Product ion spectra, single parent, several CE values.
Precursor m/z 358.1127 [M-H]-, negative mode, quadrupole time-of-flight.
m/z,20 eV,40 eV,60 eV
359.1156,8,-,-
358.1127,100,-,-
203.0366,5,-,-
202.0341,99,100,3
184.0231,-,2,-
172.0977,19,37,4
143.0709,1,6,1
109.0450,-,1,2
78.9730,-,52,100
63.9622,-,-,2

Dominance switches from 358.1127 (C16H21FNO5S-) to 78.9730 (HNO2S-) across the collision energy range.
1. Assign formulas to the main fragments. 202.0341 C8H9FNO2S-, 172.0977 C8H14NO3-, 78.9730 HNO2S-
2. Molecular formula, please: C16H22FNO5S
3. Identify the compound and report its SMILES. Cc1ccc(CS(=O)(=O)NCC(C(=O)O)C2CCOCC2)cc1F
4. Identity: 3-[(3-fluoro-4-methylphenyl)methanesulfonamido]-2-(oxan-4-yl)propanoic acid
